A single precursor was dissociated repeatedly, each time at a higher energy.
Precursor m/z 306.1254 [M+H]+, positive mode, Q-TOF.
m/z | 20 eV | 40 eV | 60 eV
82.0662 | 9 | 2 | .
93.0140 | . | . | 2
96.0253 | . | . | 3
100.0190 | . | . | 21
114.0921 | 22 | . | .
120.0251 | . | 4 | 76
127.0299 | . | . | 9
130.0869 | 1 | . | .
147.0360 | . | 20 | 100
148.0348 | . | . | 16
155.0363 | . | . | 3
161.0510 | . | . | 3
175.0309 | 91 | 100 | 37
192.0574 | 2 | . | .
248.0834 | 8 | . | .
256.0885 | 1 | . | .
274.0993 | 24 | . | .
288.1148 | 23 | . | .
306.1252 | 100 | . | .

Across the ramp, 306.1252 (C15H17FN3O3+) is the base peak at the low end and 147.0360 (C8H4FN2+) at the high end.
Fragments: 288.1148 C15H15FN3O2+; 274.0993 C14H13FN3O2+; 175.0309 C9H4FN2O+; 147.0360 C8H4FN2+; 114.0921 C6H12NO+
Formula: C15H16FN3O3
Smiles: COC1CC(CO)N(C(=O)c2cc3nccnc3cc2F)C1
